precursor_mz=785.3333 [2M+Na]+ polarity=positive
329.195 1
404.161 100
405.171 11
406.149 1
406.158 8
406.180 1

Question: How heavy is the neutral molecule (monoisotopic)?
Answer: 381.1722
Question: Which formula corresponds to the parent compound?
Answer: C18H27N3O4S
Question: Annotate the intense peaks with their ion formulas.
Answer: 404.161 C18H27N3NaO4S+
Question: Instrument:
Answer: Bruker timsTOF Pro 2
Question: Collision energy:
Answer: 20 eV
Question: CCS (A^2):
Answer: 274.4
